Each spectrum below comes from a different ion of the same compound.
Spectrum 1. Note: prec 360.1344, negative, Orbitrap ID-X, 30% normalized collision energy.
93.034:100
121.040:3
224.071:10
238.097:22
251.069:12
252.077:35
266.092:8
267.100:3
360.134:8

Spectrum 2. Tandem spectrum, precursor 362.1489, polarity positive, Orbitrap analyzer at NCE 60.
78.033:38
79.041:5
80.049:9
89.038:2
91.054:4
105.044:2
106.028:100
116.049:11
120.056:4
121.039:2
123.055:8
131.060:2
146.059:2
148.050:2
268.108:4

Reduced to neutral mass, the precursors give 361.1417 from 360.1344 as [M-H]-; 361.1416 from 362.1489 as [M+H]+.
Formula	C21H19N3O3
Fragments	from the [M-H]- precursor, 252.077 C14H10N3O2-, 251.069 C14H9N3O2-, 238.097 C14H12N3O-, 224.071 C14H10NO2-, 93.034 C6H5O-
Smiles	COc1ccc(C=NNC(=O)c2cccnc2)cc1COc1ccccc1
